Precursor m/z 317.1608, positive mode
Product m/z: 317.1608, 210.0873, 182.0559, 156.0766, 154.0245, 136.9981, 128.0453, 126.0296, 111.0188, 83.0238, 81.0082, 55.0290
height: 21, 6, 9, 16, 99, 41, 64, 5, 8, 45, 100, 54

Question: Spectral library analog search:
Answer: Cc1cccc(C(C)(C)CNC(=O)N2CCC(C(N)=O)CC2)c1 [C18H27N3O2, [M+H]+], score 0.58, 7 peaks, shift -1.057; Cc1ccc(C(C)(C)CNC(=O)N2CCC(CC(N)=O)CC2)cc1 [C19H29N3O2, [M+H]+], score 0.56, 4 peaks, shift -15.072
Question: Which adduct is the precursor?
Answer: [M+H]+
Question: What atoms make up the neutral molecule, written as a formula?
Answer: C16H20N4O3
Question: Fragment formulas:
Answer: 210.0873 C9H12N3O3+; 182.0559 C7H8N3O3+; 156.0766 C6H10N3O2+
Question: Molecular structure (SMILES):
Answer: c1(NC(=O)Nc2cnc(OCC)nc2OCC)ccccc1C
Question: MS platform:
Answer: Orbitrap ID-X, MSn scans merged into one pseudo-MS2
Question: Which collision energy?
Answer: merged NCE 20/30/40/60
